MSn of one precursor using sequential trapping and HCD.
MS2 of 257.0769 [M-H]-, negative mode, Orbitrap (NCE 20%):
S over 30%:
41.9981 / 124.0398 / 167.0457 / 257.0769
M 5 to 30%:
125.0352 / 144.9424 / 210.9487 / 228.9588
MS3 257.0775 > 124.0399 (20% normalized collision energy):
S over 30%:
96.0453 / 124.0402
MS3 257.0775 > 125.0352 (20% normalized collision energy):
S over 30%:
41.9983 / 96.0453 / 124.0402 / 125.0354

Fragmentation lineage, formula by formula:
C10H13N2O6- -(C4H7NO4)-> C6H6NO2-
C10H13N2O6- -(C5H8O4)-> C5H5N2O2-
- Predicted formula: C10H14N2O6
- Compound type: Nucleosides, nucleotides, and analogues > Pyrimidine nucleosides
- Name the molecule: 5-Methyluridine
- Any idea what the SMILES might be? Cc1cn(C2OC(CO)C(O)C2O)c(=O)[nH]c1=O
- Name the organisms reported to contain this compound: Ctenodiscus crispatus
